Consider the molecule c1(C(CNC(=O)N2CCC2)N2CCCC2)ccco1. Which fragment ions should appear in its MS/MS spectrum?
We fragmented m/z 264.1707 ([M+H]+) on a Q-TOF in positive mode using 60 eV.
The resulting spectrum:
72.0813,0.17 C4H10N+ / 77.0392,0.06 C6H5+ / 78.0336,0.06 C5H4N+ / 80.0493,0.91 C5H6N+ / 81.0335,0.18 C5H5O+ / 81.0572,0.08 C5H7N+ / 84.0444,1.00 C4H6NO+ / 94.0664,0.08 C6H8N+ / 95.0501,0.05 C6H7O+ / 108.0465,0.24 C6H6NO+ / 109.0546,0.05 C6H7NO+.
Ion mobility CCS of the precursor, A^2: 159.8
